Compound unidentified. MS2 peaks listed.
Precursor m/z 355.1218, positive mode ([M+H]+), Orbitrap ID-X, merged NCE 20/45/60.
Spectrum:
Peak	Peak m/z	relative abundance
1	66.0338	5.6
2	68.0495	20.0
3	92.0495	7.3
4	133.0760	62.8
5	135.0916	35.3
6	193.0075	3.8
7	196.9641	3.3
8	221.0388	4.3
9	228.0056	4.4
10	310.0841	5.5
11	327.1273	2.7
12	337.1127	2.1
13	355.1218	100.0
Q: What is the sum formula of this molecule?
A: C18H18N4O2S
Q: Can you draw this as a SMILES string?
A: CCOc1ccc2nc(NC(=O)c3cc(C)nc(C4CC4)n3)sc2c1
